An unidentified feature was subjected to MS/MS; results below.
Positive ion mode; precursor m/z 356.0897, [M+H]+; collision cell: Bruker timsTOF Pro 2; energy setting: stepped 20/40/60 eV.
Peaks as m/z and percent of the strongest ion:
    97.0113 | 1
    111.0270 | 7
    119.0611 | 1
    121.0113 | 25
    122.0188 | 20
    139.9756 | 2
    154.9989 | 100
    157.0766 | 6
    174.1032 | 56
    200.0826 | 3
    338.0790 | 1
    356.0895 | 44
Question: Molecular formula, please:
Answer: C18H17N3OS2
Question: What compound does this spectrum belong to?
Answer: N-[2-(4-methyl-1H-imidazol-2-yl)phenyl]-4H,6H,7H-thieno[3,2-c]thiopyran-4-carboxamide
Question: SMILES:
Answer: Cc1c[nH]c(-c2ccccc2NC(=O)C2SCCc3sccc32)n1
